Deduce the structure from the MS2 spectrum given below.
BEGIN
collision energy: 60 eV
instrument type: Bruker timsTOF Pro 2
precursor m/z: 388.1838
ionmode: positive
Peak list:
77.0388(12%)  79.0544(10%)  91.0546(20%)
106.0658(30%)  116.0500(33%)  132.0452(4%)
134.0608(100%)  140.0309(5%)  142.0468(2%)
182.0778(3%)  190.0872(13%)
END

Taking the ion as [M+H]+, the neutral mass is 388.1838 - 1.0073 = 387.1765 Da.
82 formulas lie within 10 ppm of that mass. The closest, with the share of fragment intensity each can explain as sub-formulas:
C14H23F2N9S 0.0 ppm, 100%
C16H21N9O3 -0.5 ppm, 100%
C16H29N5O2S2 +0.7 ppm, 100%
C21H23F2N3O2 +1.8 ppm, 100%
C15H25N5O7 +2.9 ppm, 100%
Same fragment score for C21H23F2N3O2 and C16H21N9O3; reported formula C21H23F2N3O2 (error +1.8 ppm, RDBE 11).
Product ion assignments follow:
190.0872 C11H12NO2+, loss of C10H12F2N2
140.0309 C7H4F2N+, loss of C14H20N2O2
116.0500 C8H6N+, loss of C13H18F2N2O2
91.0546 C7H7+, loss of C14H17F2N3O2
79.0544 C6H7+, loss of C15H17F2N3O2
77.0388 C6H5+, loss of C15H19F2N3O2; phenyl
Possible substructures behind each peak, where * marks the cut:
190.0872 *C(=O)c1ccccc1N(C)C(=O)CC
79.0544 *c1ccccc1*
77.0388 *c1ccccc1*
Note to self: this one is CCC(=O)N(C)c1ccccc1C(=O)NC1CCN(c2c(F)cccc2F)C1, C21H23F2N3O2.
